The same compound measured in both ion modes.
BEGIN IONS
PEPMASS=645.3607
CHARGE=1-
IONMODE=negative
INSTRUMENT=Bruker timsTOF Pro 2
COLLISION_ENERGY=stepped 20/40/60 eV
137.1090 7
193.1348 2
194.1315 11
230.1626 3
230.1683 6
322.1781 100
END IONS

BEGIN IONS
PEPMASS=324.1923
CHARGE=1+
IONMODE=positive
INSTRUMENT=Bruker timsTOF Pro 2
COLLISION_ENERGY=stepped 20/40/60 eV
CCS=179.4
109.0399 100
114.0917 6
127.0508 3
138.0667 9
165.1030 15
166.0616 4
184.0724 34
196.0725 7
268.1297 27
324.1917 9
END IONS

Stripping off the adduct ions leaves 323.1840 from 645.3607 as [2M-H]-; 323.1850 from 324.1923 as [M+H]+.
- Top-ranked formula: C16H25N3O4
- Give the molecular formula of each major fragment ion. from the [M+H]+ precursor, 268.1297 C12H18N3O4+; 184.0724 C7H10N3O3+; 165.1030 C9H13N2O+; 138.0667 C6H8N3O+; 109.0399 C5H5N2O+
- Identify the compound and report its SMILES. Cc1cc(C(=O)N(CC(=O)O)C2CCOCC2)nn1C(C)(C)C
